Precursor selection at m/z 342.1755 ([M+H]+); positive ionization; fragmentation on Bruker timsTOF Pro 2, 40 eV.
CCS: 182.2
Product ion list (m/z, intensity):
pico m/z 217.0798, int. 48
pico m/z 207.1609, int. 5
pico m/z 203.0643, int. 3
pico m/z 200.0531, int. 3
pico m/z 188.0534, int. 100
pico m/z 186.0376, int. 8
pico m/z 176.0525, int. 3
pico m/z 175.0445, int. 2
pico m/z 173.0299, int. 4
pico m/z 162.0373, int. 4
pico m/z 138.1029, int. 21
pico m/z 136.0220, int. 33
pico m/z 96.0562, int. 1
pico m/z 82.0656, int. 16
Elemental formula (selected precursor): C18H24N5S+. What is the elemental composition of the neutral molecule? C18H23N5S. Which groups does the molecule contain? tertiary amine, benzene ring, pyrrolidine, thiazole. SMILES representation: C1(c2nc3ccccc3s2)CCCN1Cc1nnc(C)n1CCC.
